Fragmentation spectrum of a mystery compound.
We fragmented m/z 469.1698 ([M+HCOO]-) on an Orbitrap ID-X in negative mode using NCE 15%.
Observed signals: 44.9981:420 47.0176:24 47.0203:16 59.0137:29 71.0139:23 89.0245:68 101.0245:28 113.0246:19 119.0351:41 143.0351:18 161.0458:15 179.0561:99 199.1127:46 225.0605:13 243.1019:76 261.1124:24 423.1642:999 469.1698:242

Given [M+HCOO]-, one obtains M = 469.1698 - 44.9982 = 424.1716 Da.
Against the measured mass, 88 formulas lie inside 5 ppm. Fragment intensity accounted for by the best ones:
C10H21F5N10O3 -0.5 ppm, 99%
C20H23F3N4O3 -1.5 ppm, 99%
C21H28O9 -4.1 ppm, 98%
Tie-break: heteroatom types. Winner C21H28O9 (-4.1 ppm, RDBE 8); runner-up C10H21F5N10O3 needs more element kinds.
Fragments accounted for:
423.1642 C21H27O9-, loss of formic acid from the adduct (CH2O2)
243.1019 C15H15O3-, loss of C7H14O8
199.1127 C14H15O-, loss of C8H14O10
179.0561 C6H11O6-, loss of C16H18O5
119.0351 C4H7O4-, loss of C18H22O7
89.0245 C3H5O3-, loss of C19H24O8
44.9981 CHO2-, loss of C21H28O9
Rough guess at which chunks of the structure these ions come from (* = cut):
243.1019 *CC1=CC(=O)C2=C(C)CCC3C(C)C(=O)OC3C12
179.0561 *OC1OC(CO)C(O)C(O)C1O
119.0351 *OC(CO)C(O)C(*)O
Top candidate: Crepidiaside B, C21H28O9, SMILES OCC1OC(OCC2=CC(=O)C3=C(C)CCC4C(C)C(=O)OC4C23)C(O)C(O)C1O
Which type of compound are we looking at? Organic oxygen compounds > Organooxygen compounds > Carbohydrates and carbohydrate conjugates
Where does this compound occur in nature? Cichorium intybus, Cichorium endivia, Lactuca virosa, Cichorium pumilum and others
